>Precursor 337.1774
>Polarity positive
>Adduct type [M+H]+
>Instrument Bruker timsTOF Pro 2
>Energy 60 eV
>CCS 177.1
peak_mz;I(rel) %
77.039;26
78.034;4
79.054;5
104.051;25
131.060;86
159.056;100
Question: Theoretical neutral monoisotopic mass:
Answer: 336.1699
Question: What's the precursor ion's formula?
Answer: C18H21N6O+
Question: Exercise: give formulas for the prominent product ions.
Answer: 159.056 C9H7N2O+, 131.060 C8H7N2+, 78.034 C5H4N+
Question: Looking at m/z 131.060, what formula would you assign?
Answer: C8H7N2+
Question: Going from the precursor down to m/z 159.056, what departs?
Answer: C9H14N4
Question: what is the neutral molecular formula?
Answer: C18H20N6O
Question: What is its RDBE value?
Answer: 12
Question: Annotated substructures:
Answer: amide; aniline nitrogen; pyridine; piperidine; imidazole
Question: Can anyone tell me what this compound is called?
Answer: N-(1-{7-methylimidazo[1,2-a]pyridine-2-carbonyl}piperidin-4-yl)pyridazin-3-amine
Question: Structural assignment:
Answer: Cc1ccn2cc(C(=O)N3CCC(Nc4cccnn4)CC3)nc2c1
